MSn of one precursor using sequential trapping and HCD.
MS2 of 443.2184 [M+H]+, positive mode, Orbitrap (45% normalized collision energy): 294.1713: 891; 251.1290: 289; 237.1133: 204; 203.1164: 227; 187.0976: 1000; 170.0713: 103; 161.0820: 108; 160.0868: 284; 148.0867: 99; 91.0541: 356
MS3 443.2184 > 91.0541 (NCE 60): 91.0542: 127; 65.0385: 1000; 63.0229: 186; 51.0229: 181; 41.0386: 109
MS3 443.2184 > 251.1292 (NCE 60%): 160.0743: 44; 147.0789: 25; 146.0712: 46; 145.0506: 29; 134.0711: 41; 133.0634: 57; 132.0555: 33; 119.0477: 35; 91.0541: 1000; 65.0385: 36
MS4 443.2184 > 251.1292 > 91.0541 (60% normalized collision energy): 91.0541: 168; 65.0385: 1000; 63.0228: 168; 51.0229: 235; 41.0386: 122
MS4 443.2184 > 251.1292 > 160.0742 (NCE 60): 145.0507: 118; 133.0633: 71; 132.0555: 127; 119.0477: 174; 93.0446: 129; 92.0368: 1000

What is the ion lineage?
C25H27N6O2+ -(C18H20N6O2)-> C7H7+
C25H27N6O2+ -(C10H12N2O2)-> C15H15N4+ -(C8H8N4)-> C7H7+
C25H27N6O2+ -(C10H12N2O2)-> C15H15N4+ -(C7H7)-> C8H8N4+
formula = C25H26N6O2
smiles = COc1ccc(NC(=O)N2CCC3(C2)Nc2cccnc2N=C3NCc2ccccc2)cc1
